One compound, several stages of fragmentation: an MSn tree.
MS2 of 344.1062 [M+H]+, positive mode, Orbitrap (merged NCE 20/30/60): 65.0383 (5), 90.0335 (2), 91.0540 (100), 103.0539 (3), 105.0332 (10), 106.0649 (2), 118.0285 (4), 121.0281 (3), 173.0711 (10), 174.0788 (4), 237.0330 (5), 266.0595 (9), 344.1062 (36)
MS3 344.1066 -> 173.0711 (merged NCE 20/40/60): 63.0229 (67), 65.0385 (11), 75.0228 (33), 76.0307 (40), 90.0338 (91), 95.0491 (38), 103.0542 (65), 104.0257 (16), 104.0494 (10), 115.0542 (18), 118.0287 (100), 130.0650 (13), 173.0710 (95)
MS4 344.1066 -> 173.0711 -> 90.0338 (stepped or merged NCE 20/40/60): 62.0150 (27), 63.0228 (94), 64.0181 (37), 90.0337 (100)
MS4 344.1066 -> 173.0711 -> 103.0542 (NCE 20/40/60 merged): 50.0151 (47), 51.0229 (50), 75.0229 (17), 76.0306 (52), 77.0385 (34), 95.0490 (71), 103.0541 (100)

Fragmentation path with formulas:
C17H18N3O3S+ -(C7H9NO2S)-> C10H9N2O+
Composition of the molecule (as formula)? C17H17N3O3S
Identity: N-benzyl-3-(5-ethyl-1,3,4-oxadiazol-2-yl)benzene-1-sulfonamide
In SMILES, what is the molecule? CCc1nnc(-c2cccc(S(=O)(=O)NCc3ccccc3)c2)o1
